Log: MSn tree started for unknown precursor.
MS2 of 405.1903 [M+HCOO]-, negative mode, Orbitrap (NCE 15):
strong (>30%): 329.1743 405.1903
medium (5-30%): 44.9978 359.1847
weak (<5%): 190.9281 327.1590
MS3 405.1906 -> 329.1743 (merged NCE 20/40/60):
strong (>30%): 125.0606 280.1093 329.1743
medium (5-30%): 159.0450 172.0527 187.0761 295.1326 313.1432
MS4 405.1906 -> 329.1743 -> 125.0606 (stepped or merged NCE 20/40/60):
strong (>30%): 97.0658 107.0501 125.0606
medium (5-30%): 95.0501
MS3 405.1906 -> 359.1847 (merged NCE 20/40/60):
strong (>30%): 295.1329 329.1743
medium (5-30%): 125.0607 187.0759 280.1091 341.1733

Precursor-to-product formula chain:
C22H29O7- -(C2H4O3)-> C20H25O4- -(C13H16O2)-> C7H9O2-
C22H29O7- -(CH2O2)-> C21H27O5-
Formula	C21H28O5
Name	prednisolone
Smiles	OC1(C(=O)CO)CCC2C3CCC4=CC(=O)C=CC4(C)C3C(O)CC21C
